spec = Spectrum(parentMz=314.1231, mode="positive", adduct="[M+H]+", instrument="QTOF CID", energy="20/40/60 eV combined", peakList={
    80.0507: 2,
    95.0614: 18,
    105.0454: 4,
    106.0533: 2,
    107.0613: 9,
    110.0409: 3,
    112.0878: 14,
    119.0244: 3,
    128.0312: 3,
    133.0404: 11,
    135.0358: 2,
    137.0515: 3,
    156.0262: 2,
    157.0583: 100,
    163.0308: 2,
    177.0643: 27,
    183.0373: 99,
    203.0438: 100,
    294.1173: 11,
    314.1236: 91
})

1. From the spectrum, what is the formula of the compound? C13H14F3N5O
2. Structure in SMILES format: c1n[nH]cc1CCNC(=O)Nc1cnc(C(F)(F)F)c(C)c1
